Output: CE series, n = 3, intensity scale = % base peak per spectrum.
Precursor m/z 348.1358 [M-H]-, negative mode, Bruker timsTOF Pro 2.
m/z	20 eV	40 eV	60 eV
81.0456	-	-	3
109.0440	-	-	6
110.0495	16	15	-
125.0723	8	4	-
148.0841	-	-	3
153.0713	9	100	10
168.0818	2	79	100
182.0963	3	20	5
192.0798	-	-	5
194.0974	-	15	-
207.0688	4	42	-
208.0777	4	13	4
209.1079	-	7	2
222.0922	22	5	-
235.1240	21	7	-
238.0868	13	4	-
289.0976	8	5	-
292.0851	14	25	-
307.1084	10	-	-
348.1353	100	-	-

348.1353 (C20H18N3O3-) dominates at low energy and 168.0818 (C12H10N-) at high energy.
Exercise: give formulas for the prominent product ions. 238.0868 C15H12NO2-; 208.0777 C14H10NO-; 207.0688 C14H9NO-; 182.0963 C13H12N-; 168.0818 C12H10N-; 153.0713 C12H9-; 110.0495 C5H6N2O-. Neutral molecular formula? C20H19N3O3. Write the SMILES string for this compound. Cc1noc(C)c1N(C)C(=O)C(=O)Nc1ccc(-c2ccccc2)cc1.
